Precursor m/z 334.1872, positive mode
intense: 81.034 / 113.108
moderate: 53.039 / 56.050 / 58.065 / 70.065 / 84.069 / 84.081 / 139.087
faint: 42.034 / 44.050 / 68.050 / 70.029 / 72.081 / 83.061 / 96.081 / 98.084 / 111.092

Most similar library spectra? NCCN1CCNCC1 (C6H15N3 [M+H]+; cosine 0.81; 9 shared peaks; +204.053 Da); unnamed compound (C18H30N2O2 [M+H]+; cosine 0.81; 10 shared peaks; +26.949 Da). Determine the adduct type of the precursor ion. [M+H]+. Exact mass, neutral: 333.1801. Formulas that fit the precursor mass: C16H23N5O3 (-0.5 ppm), C8H25ClFN9O2 (-1.4 ppm), C16H26ClF2N3 (+4.8 ppm); 13 CHNOPSFCl formulas within 5 ppm. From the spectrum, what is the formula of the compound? C16H23N5O3. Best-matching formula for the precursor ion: C16H24N5O3+. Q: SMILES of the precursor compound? CCc1noc(C(C)N2CCN(C(=O)NCc3ccco3)CC2)n1. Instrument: Orbitrap ID-X. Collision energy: 60% (normalized).
